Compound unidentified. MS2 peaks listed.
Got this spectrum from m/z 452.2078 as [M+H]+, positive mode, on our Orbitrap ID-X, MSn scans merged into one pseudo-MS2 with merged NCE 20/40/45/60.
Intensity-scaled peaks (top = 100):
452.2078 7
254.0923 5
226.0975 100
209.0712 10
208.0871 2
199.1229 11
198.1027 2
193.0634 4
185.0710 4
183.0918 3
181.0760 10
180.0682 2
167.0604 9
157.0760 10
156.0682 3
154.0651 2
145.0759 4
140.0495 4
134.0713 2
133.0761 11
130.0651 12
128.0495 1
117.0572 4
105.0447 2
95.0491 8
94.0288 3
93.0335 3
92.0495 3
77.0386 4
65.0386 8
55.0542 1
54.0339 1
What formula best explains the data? C27H25N5O2. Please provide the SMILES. Cc1nn(-c2ccccc2)c2nc(C(=O)N3CCC(C4C(=O)Nc5ccccc54)CC3)ccc12.
